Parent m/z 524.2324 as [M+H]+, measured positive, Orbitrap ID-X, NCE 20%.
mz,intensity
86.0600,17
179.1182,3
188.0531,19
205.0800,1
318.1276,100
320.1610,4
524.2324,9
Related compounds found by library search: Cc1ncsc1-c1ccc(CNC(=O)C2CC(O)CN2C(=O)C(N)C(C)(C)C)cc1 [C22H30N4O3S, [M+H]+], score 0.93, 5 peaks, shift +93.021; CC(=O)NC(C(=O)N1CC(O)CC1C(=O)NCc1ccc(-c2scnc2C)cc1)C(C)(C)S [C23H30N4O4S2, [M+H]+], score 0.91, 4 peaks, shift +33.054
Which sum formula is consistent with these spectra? C27H33N5O4S
How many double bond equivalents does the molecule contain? 14
Which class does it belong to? Carboxylic acids and derivatives / Amino acids, peptides, and analogues
Predicted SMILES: Cc1ncsc1-c1ccc(CNC(=O)C2CC(O)CN2C(=O)C(NC(=O)C2(C#N)CC2)C(C)(C)C)cc1
